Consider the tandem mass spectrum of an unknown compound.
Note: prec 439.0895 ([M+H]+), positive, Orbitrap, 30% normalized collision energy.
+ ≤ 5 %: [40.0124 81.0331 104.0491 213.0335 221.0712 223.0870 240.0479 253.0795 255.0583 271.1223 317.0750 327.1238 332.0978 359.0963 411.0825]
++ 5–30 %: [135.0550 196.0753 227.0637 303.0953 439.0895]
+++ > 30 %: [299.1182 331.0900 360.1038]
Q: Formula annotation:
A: C21H18N4O3S2
Q: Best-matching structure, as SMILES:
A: CS(=O)(=O)N1N=C(c2ccco2)CC1c1cn(-c2ccccc2)nc1-c1cccs1
